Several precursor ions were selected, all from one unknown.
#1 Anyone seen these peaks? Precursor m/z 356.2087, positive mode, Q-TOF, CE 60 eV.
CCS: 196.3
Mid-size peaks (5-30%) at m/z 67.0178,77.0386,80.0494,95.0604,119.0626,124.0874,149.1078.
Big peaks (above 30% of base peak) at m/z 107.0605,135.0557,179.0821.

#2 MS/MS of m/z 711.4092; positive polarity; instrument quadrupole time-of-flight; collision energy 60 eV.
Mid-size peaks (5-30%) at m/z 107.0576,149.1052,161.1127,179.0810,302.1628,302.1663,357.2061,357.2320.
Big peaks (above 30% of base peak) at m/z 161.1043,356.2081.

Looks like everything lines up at 355.2014 from 356.2087 as [M+H]+; 355.2010 from 711.4092 as [2M+H]+ neutral.
FORMULA	C19H25N5O2
FRAGMENTS	from the [2M+H]+ precursor, 356.2081 C19H26N5O2+; 302.1628 C15H20N5O2+; 179.0810 C9H11N2O2+
SMILES	CC1Cc2c(C(=O)N3CCc4c(ncn4C4CCC4)C3)n[nH]c2C(C)O1
